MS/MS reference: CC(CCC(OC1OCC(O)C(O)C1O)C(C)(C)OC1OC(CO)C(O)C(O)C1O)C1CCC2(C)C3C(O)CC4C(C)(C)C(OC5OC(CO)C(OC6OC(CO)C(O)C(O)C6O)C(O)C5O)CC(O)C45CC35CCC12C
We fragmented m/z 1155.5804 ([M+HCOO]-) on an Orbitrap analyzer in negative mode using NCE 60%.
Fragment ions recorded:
S >30% at m/z 71.013 [C3H3O2-]; 85.029 [C4H5O2-]; 89.024 [C3H5O3-]; 101.024 [C4H5O3-]; 113.024 [C5H5O3-].
